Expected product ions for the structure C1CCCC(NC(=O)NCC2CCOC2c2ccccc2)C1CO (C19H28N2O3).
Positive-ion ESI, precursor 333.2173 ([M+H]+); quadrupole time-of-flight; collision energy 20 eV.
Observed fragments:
30-100% | 178.1236, 185.1294, 333.2164
5-30% | 95.0861, 130.1236, 143.0862, 156.1024, 161.0968, 173.1292
Ion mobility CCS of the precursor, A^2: 183.7
